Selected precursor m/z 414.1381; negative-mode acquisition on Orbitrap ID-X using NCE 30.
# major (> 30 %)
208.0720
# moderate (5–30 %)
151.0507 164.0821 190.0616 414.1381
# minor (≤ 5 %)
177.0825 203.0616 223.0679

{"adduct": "[M-H]-", "candidate_formulas": "C17H24Cl2FN7 (-0.1 ppm), C20H19F2N5O3 (-0.5 ppm), C9H22ClF4N9O3 (-4.0 ppm); 73 CHNOPSFCl formulas within 5 ppm", "formula": "C20H19F2N5O3", "smiles": "Cn1c(=O)c2cc(C(=O)NC3CCN(c4ccc(F)cc4F)C3)cnc2n(C)c1=O"}
